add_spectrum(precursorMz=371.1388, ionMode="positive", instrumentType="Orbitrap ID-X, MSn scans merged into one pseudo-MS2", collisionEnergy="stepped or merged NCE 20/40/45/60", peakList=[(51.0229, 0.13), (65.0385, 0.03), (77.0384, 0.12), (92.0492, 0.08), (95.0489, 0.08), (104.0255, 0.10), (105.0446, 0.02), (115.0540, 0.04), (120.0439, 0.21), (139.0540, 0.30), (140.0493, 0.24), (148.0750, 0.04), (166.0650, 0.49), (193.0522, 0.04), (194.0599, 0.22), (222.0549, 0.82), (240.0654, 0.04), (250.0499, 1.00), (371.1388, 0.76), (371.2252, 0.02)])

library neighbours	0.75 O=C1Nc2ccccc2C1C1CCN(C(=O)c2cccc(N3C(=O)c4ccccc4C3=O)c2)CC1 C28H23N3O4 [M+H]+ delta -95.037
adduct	[M+H-H2O]+
candidate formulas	C23H20N2O4 (-0.6 ppm), C17H29N2O2PS2 (+3.3 ppm), C16H25FN4O2S2 (+4.6 ppm), C26H19F3 (-4.6 ppm); 67 CHNOPSFCl formulas within 5 ppm
formula	C23H20N2O4
fragments	250.0499 C15H8NO3+, 222.0549 C14H8NO2+, 194.0599 C13H8NO+, 166.0650 C12H8N+, 120.0439 C7H6NO+
diagnostic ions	77.0384 = phenyl
smiles	CCN(C(=O)c1cccc(NC(=O)c2ccccc2C(=O)O)c1)c1ccccc1
name	2-({3-[(ETHYLANILINO)CARBONYL]ANILINO}CARBONYL)-BENZOIC ACID
